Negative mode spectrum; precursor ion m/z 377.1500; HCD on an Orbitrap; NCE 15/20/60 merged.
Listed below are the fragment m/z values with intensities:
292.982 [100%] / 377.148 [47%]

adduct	[M+Cl]-
candidate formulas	C19H25F3O2 (-0.2 ppm), C9H24ClFN10O (-0.3 ppm), C17H22N6O2 (+0.5 ppm), C22H24F2O (+3.1 ppm), C15H27N4O3P (-4.3 ppm); 22 CHNOPSFCl formulas within 5 ppm
formula	C17H22N6O2
